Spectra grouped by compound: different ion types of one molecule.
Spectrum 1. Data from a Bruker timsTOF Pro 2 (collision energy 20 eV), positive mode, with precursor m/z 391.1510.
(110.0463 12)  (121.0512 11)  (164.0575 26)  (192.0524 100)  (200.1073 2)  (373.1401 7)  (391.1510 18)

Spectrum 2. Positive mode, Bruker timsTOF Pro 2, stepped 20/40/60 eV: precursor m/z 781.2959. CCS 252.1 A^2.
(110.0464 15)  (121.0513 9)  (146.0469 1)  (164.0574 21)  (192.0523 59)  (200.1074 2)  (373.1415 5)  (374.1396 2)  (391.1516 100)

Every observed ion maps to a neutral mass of 390.1437 from 391.1510 as [M+H]+, 390.1443 from 781.2959 as [2M+H]+.
Suggest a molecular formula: C20H18N6O3. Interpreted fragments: from the [2M+H]+ precursor, 391.1516 C20H19N6O3+; 373.1415 C20H17N6O2+; 192.0523 C7H6N5O2+; 164.0574 C6H6N5O+; 110.0464 C3H4N5+. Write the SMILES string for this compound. Cc1cccc(Oc2cccc(NC(=O)CCc3nc(-c4nnc[nH]4)no3)c2)c1.
